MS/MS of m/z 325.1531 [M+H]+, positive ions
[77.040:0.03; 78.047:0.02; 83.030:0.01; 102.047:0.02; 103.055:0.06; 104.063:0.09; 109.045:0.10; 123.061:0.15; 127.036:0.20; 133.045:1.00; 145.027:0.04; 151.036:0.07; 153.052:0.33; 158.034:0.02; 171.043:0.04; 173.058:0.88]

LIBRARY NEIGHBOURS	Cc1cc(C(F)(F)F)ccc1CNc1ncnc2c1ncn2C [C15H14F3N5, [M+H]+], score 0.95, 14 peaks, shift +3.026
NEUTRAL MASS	324.1449
FORMULA	C17H19F3N2O
FRAGMENTS	173.058 C9H8F3+; 171.043 C9H6F3+; 145.027 C7H4F3+; 123.061 C8H8F+; 103.055 C8H7+
GROUPS	secondary amine, benzene ring, trifluoromethyl
SMILES	Cc1cc(C(F)(F)F)ccc1CNCc1noc2c1CCCC2
INSTRUMENT	Bruker timsTOF Pro 2
COLLISION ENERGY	60 eV
CCS	179.4
